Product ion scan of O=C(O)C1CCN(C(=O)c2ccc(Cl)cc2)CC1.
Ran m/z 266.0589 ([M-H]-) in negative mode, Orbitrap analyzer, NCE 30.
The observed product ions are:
41.9981 (4%) (CNO-)
92.0503 (2%) (C6H6N-)
110.0604 (3%) (C6H8NO-)
111.0002 (12%) (C6H4Cl-)
153.0106 (3%) (C8H6ClO-)
154.0059 (8%) (C7H5ClNO-)
186.0914 (4%) (C12H12NO-)
220.0535 (4%) (C12H11ClNO-)
222.0683 (100%) (C12H13ClNO-)
266.0582 (50%) (C13H13ClNO3-)
